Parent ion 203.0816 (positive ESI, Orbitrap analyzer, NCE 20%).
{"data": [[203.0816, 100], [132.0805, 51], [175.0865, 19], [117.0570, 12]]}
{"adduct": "[M+H-H2O]+", "formula": "C11H12N2O3", "fragments": "175.0865 C10H11N2O+; 132.0805 C9H10N+; 117.0570 C8H7N+", "neutral_losses": "CO (carbon monoxide) to 175.0865", "groups": "carboxylic acid, urea, benzene ring", "name": "2-methyl-3-(2-oxoimidazolidin-1-yl)benzoic acid", "smiles": "c1ccc(C(=O)O)c(C)c1N1CCNC1=O"}
